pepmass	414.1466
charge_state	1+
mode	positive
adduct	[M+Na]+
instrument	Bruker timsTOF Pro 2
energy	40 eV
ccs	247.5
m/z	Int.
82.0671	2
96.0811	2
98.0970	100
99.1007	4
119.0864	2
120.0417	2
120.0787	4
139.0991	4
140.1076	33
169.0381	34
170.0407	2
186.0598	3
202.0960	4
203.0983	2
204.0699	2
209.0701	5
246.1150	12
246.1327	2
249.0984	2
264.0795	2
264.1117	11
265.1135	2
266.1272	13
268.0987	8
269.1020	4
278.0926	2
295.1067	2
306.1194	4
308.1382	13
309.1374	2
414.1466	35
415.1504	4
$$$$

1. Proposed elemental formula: C19H25N3O4S
2. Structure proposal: CC(C)S(=O)(=O)CC(=O)N1CCCCCC1c1noc(-c2ccccc2)n1
3. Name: 1-[2-(5-phenyl-1,2,4-oxadiazol-3-yl)azepan-1-yl]-2-(propane-2-sulfonyl)ethan-1-one
